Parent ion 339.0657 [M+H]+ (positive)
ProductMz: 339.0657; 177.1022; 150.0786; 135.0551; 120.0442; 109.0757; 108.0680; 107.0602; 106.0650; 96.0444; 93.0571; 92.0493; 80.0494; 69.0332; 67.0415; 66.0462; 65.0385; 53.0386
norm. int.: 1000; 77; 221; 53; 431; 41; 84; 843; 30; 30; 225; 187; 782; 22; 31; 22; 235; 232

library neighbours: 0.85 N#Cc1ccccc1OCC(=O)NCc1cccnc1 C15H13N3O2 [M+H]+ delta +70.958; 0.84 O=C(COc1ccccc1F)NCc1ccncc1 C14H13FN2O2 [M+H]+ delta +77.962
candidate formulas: C9H17F3N2O4S2 (+0.7 ppm), C16H16Cl2N2O2 (-1.4 ppm), C15H7F5N4 (-2.0 ppm), C8H16F2N2O8S (-3.3 ppm); 60 CHNOPSFCl formulas within 5 ppm
formula: C16H16Cl2N2O2
smiles: c1cnccc1CNC(=O)CCCOc1ccc(Cl)cc1Cl
name: 4-(2,4-dichlorophenoxy)-N-(pyridin-4-ylmethyl)butanamide
instrument: Orbitrap ID-X, MSn scans merged into one pseudo-MS2
collision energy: merged NCE 20/40/45/60
